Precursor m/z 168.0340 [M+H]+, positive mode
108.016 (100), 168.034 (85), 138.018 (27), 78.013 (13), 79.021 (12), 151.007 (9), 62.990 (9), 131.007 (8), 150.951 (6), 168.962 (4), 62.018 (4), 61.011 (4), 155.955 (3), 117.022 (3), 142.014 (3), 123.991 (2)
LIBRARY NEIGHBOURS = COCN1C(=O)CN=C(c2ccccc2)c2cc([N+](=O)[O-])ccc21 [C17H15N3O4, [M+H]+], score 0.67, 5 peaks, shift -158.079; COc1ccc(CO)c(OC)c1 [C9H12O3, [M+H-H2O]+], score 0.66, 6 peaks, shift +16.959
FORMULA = C5H5N5S
FRAGMENTS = 151.007 C5H3N4S+
NEUTRAL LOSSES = H3N (ammonia) to 151.007
NP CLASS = Alkaloids; Pseudoalkaloids
SMILES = c12[nH]cnc1nc(N)nc2S
NAME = 6-Thioguanine
REPORTED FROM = Paris polyphylla
INSTRUMENT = Orbitrap ID-X
COLLISION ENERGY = NCE 20%
